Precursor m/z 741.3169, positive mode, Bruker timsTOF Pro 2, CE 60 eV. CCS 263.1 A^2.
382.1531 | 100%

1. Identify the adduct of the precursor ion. [2M+Na]+
2. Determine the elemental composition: C22H21N3O2
3. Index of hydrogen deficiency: 14
